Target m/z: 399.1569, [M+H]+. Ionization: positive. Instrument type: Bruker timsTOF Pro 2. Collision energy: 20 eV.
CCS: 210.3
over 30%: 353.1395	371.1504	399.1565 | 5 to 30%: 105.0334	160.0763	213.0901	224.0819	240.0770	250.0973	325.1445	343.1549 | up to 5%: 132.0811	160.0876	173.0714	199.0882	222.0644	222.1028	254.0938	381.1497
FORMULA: C22H18N6O2
SMILES: Cc1cccc(-n2cc(C(=O)Nc3ccc(NC(=O)c4ccccc4)nc3)nn2)c1
